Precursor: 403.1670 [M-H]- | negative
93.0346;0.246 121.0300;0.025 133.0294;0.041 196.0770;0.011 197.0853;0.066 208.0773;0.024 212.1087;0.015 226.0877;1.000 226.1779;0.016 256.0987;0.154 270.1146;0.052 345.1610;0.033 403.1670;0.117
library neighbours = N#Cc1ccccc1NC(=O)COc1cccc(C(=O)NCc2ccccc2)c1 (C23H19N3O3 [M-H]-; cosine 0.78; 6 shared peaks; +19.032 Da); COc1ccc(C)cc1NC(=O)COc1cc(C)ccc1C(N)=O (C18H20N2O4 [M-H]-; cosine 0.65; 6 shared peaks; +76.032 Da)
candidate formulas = C24H24N2O4 (+1.7 ppm), C21H31ClF2OS (-2.3 ppm), C18H25N6O3P (+4.2 ppm), C14H34ClN4O3PS (-8.7 ppm), C20H34ClO2PS (+9.2 ppm); 131 CHNOPSFCl formulas within 10 ppm
formula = C24H24N2O4
precursor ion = C24H23N2O4-
smiles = COc1ccc(C)cc1NC(=O)COc1ccccc1C(=O)NCc1ccccc1
instrument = Bruker timsTOF Pro 2
collision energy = 20/40/60 eV combined
ccs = 197.5
